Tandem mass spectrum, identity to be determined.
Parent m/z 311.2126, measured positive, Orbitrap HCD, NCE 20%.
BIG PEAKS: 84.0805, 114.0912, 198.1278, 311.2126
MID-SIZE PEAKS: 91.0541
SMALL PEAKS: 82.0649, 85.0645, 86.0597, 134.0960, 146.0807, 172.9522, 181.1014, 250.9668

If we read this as [M+H]+, the neutral should be 311.2126 - 1.0073 = 310.2053 Da.
Candidate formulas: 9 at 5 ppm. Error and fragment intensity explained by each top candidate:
C17H27FN2O2 -1.1 ppm, 65%
C20H26N2O +2.6 ppm, 98%
C10H24F2N8O +3.9 ppm, 95%
C12H30N4O3S +4.7 ppm, 94%
Formula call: C20H26N2O | +2.6 ppm | RDBE 9
Here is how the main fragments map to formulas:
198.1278 C14H16N+, loss of C6H11NO
114.0912 C6H12NO+, loss of C14H15N
91.0541 C7H7+, loss of C13H20N2O; benzyl/tropylium
84.0805 C5H10N+, loss of C15H17NO; tetrahydropyridinium (piperidine type)
82.0649 C5H8N+, loss of C15H19NO
Matched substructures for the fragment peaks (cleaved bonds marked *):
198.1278 *N(Cc1ccccc1)Cc1ccccc1
114.0912 *C1CCNCC1OC
84.0805 *C1CCNCC1*
82.0649 *C1CCNCC1*
It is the C20H26N2O compound drawn as COC1CNCCC1N(Cc1ccccc1)Cc1ccccc1.
Alternative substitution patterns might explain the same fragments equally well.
